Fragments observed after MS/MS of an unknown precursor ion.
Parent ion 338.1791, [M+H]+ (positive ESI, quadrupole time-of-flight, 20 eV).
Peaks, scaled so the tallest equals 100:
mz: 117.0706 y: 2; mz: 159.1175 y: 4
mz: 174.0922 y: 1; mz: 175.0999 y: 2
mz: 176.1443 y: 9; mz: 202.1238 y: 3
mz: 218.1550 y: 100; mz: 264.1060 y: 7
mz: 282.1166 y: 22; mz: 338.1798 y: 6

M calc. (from [M+H]+): 338.1791 - 1.0073 = 337.1718 Da
Tolerance 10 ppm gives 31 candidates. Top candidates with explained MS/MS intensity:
C16H21F2N5O +1.2 ppm, 100%
C18H27NO3S +2.0 ppm, 100%
C15H25F2NO5 +5.2 ppm, 100%
C18H24FNO4 +8.6 ppm, 100%
C15H23N5O4 -9.4 ppm, 100%
Candidates C18H27NO3S and C15H23N5O4 explain the spectrum equally; C18H27NO3S is correct (+2.0 ppm, RDBE 6).
Working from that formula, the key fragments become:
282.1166 C14H20NO3S+, loss of butene (C4H8)
264.1060 C14H18NO2S+, loss of C4H10O
218.1550 C14H20NO+, loss of C4H8O2S
176.1443 C12H18N+, loss of C6H10O3S
159.1175 C12H15+, loss of C6H13NO3S
Proposed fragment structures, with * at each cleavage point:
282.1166 *S(=O)(=O)CC(=O)N1CCc2ccccc2C1CCC
218.1550 *CC(=O)N1CCc2ccccc2C1CCC
176.1443 *N1CCc2ccccc2C1CCC
159.1175 *CCc1ccccc1C(*)CCC
The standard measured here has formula C18H27NO3S and structure CCCC1c2ccccc2CCN1C(=O)CS(=O)(=O)C(C)(C)C.
